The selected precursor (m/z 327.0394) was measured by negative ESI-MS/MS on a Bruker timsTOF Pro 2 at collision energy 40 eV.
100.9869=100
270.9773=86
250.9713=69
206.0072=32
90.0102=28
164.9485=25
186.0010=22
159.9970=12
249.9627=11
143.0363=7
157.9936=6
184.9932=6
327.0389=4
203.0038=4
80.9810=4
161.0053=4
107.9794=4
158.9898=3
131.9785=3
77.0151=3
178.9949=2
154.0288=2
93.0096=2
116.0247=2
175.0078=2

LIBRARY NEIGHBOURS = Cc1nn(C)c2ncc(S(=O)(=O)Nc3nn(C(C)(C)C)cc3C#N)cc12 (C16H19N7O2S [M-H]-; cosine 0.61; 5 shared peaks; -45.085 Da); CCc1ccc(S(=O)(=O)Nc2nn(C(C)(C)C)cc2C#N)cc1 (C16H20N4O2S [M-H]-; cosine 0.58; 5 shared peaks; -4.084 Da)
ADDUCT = [M-H]-
NEUTRAL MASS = 328.0464
FORMULA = C12H13FN4O2S2
GROUPS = nitrile, sulfonamide, thiophene, pyrazole, aryl fluoride
SMILES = CC(C)(C)n1cc(C#N)c(NS(=O)(=O)c2sccc2F)n1
